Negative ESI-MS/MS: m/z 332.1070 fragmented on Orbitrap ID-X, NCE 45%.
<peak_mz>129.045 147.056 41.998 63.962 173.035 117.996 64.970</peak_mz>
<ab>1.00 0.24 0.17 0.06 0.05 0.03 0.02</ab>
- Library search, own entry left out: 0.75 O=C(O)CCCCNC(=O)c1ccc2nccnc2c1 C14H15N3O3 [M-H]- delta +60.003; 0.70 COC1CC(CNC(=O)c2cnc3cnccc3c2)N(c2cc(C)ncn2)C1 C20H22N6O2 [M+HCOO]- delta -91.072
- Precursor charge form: [M-H]-
- Formulas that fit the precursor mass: C14H21F2N3S2 (-0.7 ppm), C16H19N3O3S (-1.3 ppm), C24H15NO (-3.3 ppm), C12H22ClF2NO5 (-3.5 ppm); 34 CHNOPSFCl formulas within 5 ppm
- So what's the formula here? C16H19N3O3S
- Signature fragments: 41.998 = cyanate
- Functional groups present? amide; sulfone; pyridine
- What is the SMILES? C1(C)(C)CC(NC(=O)c2ccnc3ccncc23)CCS1(=O)=O
